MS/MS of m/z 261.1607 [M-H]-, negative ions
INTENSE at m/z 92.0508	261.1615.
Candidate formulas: C15H22N2O2 (-0.6 ppm), C13H27O3P (-6.9 ppm), C13H21F3N2 (+8.7 ppm); 9 CHNOPSFCl formulas within 10 ppm. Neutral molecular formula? C15H22N2O2. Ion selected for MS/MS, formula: C15H21N2O2-. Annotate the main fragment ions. 92.0508 C6H6N-. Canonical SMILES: CC1(C)CC(NC(=O)Cc2cccnc2)C(C)(C)O1. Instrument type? Bruker timsTOF Pro 2. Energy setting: 20 eV. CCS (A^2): 166.8.
